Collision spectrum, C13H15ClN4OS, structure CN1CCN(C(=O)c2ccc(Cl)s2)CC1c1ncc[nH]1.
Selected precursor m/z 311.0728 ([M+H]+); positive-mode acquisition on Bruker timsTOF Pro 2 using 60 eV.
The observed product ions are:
DOMINANT (above 30% of base peak):
144.951 [C5H2ClOS+]
INTERMEDIATE (5-30%):
72.985; 97.076 [C5H9N2+]; 98.084 [C5H10N2+]; 116.956 [C4H2ClS+]; 213.025 [C9H10ClN2S+]
MINOR (below 5%):
69.045 [C3H5N2+]; 83.061 [C4H7N2+]
